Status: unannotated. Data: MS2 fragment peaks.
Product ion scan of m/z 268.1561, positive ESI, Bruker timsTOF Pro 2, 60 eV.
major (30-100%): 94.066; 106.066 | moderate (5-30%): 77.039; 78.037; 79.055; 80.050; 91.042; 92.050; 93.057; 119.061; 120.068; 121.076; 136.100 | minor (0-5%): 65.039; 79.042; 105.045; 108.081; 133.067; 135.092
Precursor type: [M+H]+. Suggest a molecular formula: C15H17N5. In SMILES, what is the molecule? CN(C)c1cccc(CNc2nc3ccccc3[nH]2)n1.
